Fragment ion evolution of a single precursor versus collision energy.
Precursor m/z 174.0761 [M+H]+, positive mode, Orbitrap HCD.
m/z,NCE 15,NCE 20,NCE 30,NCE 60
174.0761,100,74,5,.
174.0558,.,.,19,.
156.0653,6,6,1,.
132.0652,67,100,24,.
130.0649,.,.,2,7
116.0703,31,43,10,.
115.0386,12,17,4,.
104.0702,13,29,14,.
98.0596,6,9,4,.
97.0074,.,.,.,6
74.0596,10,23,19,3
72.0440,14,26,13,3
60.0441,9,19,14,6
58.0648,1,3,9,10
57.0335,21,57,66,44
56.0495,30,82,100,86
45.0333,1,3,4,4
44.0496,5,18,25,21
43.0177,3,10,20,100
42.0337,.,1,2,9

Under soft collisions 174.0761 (C7H12NO4+) leads; under hard collisions 43.0177 (C2H3O+) leads.
fragments	132.0652 C5H10NO3+, 116.0703 C5H10NO2+, 115.0386 C5H7O3+, 104.0702 C4H10NO2+, 74.0596 C3H8NO+, 72.0440 C3H6NO+, 60.0441 C2H6NO+, 58.0648 C3H8N+
formula	C7H11NO4
smiles	CC(=O)N1CC(OCC(=O)O)C1
